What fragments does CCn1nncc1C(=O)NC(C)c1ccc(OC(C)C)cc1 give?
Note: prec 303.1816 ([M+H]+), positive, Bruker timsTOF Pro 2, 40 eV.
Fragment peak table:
121.0656|100%  68.0134|21%  141.0778|16%  85.0396|11%  93.0708|9%  103.0550|8%  113.0462|8%  77.0387|5%  91.0547|5%  96.0198|4%
